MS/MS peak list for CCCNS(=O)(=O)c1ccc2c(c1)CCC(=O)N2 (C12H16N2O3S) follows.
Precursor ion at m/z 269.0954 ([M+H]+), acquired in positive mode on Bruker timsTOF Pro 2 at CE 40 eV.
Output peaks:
m/z: 93.069, intensity: 6
m/z: 105.059, intensity: 7
m/z: 106.065, intensity: 5
m/z: 118.065, intensity: 5
m/z: 119.070, intensity: 9
m/z: 120.080, intensity: 8
m/z: 122.059, intensity: 9
m/z: 122.062, intensity: 17
m/z: 136.076, intensity: 7
m/z: 146.060, intensity: 8
m/z: 146.064, intensity: 17
m/z: 147.068, intensity: 100
m/z: 160.110, intensity: 5
m/z: 162.053, intensity: 5
m/z: 227.050, intensity: 5
m/z: 269.097, intensity: 7
